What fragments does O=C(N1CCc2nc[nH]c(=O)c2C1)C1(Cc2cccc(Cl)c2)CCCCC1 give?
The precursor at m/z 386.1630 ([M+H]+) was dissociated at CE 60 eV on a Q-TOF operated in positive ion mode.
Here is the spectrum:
125.0156; 100
108.0448; 32
123.0557; 22
80.0502; 17
139.0314; 12
103.0549; 6
89.0393; 5
Ion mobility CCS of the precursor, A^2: 183.4
